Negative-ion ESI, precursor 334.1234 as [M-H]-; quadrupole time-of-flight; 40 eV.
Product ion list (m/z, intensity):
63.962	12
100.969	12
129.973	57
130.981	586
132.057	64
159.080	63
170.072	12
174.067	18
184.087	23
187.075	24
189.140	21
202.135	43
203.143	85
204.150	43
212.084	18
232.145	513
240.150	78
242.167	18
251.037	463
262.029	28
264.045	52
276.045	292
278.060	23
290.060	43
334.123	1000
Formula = C16H21N3O3S
Smiles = Cc1cc(NS(=O)(=O)c2ccoc2)cnc1N1CCCCC1C
Name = N-[5-methyl-6-(2-methylpiperidin-1-yl)pyridin-3-yl]furan-3-sulfonamide
